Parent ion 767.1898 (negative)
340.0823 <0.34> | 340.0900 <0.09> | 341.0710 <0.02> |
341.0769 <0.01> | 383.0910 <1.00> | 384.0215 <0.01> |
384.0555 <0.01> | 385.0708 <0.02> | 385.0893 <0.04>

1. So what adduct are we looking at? [2M-H]-
2. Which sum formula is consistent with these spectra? C19H17ClN4O3
3. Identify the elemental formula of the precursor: C38H33Cl2N8O6-
4. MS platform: Bruker timsTOF Pro 2
5. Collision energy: 60 eV
6. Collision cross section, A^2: 261.2
